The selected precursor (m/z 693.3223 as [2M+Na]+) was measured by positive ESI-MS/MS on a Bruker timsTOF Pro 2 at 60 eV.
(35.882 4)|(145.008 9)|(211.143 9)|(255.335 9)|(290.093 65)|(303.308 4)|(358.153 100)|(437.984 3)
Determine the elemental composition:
C17H25N3O2S
Translate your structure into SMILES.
Cc1cccc2[nH]cc(CCNS(=O)(=O)N(C)C(C)C3CC3)c12
